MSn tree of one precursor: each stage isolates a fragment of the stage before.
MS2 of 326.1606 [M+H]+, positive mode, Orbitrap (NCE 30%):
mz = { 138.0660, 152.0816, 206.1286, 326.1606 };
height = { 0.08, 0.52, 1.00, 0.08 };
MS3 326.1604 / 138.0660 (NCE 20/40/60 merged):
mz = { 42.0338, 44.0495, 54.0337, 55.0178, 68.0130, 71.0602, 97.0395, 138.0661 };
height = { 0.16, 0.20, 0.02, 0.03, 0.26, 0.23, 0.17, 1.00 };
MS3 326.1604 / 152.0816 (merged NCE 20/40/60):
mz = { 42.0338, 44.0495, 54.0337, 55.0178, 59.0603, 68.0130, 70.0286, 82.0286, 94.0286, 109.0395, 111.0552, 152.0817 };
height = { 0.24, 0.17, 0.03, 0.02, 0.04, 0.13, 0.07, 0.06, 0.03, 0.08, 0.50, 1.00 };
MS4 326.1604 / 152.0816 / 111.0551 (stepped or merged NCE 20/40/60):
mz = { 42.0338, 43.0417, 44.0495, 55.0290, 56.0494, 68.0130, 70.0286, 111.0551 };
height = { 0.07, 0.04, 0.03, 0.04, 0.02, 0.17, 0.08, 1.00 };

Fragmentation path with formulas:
C17H20N5O2+, minus C11H12N2O gives C6H8N3O+
C17H20N5O2+, minus C10H10N2O gives C7H10N3O+, minus C2H3N gives C5H7N2O+
Formula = C17H19N5O2
Smiles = COc1cc(N2CCCC(COc3cc(C#N)ccn3)C2)ncn1
Name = 2-{[1-(6-methoxypyrimidin-4-yl)piperidin-3-yl]methoxy}pyridine-4-carbonitrile
